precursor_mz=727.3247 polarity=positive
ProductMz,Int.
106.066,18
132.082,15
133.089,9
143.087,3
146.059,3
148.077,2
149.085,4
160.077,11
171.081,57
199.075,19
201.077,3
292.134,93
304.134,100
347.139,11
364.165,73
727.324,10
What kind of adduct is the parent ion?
[2M+H]+
So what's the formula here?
C21H21N3O3
Assign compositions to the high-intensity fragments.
364.165 C21H22N3O3+; 304.134 C20H18NO2+; 292.134 C19H18NO2+; 199.075 C13H11O2+; 171.081 C12H11O+
Structure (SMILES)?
CC(Oc1cccc2ccccc12)C(=O)Nc1ccc(CNC(N)=O)cc1
MS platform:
Bruker timsTOF Pro 2
CE:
20/40/60 eV combined
CCS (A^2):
259.4
